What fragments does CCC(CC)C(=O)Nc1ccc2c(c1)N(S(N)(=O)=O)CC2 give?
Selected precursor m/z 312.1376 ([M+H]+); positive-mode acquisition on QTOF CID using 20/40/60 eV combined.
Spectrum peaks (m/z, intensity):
m/z (Th) = 77.039, 79.055, 106.066, 116.050, 132.069, 133.077, 214.065, 231.149, 312.138
I = 5, 6, 47, 8, 4, 96, 2, 100, 37
annotation = C6H5+, C6H7+, C7H8N+, C8H6N+, C8H8N2+, C8H9N2+, C8H12N3O2S+, C14H19N2O+, C14H22N3O3S+
Ion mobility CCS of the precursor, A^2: 172.6
